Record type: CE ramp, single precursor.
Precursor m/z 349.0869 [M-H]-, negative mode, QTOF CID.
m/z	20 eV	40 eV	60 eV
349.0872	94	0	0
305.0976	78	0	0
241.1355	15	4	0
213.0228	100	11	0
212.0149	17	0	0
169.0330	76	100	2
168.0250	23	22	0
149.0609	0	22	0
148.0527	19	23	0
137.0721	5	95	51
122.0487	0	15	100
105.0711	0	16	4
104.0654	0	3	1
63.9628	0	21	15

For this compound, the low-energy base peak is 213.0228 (C9H9O4S-) and the high-energy base peak is 122.0487 (C6H6N2O-).
Question: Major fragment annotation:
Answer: 305.0976 C15H17N2O3S-; 213.0228 C9H9O4S-; 169.0330 C8H9O2S-; 168.0250 C8H8O2S-; 149.0609 C9H9O2-; 148.0527 C9H8O2-; 137.0721 C7H9N2O-; 122.0487 C6H6N2O-
Question: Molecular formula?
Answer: C16H18N2O5S
Question: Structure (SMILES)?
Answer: Cc1cc(S(=O)(=O)Nc2c(C)ccn(C)c2=O)cc(C(=O)O)c1C
